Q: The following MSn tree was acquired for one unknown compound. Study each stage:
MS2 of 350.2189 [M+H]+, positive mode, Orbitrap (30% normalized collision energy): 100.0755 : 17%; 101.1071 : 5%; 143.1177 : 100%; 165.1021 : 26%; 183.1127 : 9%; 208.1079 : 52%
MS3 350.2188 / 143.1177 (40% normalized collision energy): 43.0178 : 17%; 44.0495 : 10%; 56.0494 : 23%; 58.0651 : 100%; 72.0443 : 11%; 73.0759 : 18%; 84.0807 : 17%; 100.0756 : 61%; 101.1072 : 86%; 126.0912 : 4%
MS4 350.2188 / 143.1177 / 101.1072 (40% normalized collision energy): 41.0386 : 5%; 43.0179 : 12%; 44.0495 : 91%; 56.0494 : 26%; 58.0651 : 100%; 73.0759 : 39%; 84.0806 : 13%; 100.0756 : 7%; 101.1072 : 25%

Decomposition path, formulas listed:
C17H28N5O3+, minus C10H13N3O2 gives C7H15N2O+, minus C2H2O gives C5H13N2+
Q: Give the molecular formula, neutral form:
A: C17H27N5O3
Q: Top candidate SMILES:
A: CCc1n[nH]c(=O)c(CNC(=O)N2CCCN(C(C)=O)CC2)c1CC
